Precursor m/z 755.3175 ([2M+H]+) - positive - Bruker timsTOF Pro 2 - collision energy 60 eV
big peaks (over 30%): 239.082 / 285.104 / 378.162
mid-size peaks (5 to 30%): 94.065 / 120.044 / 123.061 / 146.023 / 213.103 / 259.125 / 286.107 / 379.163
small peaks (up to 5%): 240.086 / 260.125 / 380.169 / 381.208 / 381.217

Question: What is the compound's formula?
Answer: C22H20FN3O2
Question: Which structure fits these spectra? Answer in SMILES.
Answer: c1cc(NC(=O)Nc2ccccc2)ccc1C(=O)NCCc1ccccc1F
